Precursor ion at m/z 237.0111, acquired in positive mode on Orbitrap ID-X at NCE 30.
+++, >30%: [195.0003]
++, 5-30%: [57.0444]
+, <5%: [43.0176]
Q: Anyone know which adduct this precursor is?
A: [M+H]+
Q: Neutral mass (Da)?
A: 236.0038
Q: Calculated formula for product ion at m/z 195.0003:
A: C3H7N4O2S2+
Q: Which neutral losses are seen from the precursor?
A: C2H2O (ketene) to 195.0003
Q: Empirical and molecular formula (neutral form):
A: C5H8N4O3S2
Q: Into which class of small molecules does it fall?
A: Thiadiazoles
Q: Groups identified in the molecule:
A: sulfonamide
Q: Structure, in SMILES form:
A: CC(=O)N=c1sc(S(N)(=O)=O)nn1C
Q: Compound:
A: methazolamide
